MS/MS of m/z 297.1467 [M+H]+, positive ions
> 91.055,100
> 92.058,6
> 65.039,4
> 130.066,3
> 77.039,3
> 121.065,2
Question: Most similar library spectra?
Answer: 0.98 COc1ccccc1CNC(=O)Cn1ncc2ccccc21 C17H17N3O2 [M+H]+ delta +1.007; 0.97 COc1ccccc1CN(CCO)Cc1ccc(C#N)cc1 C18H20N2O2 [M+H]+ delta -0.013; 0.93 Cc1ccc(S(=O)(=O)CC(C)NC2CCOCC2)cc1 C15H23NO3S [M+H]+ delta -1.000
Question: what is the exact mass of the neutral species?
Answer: 296.1386
Question: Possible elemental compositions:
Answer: C12H17FN6O2 (-0.9 ppm), C13H25ClO5 (+1.3 ppm), C12H25O6P (+1.9 ppm), C15H16N6O (+2.9 ppm), C15H24N2S2 (+4.5 ppm); 31 CHNOPSFCl formulas within 10 ppm
Question: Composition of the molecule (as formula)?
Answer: C15H16N6O
Question: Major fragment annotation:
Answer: 130.066 C9H8N+; 91.055 C7H7+; 65.039 C5H5+
Question: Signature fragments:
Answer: 91.055 = benzyl/tropylium, 77.039 = phenyl
Question: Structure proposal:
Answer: COc1ccccc1CN(c1ccc2nnnn2n1)C1CC1
Question: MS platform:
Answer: Bruker timsTOF Pro 2
Question: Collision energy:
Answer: 60 eV
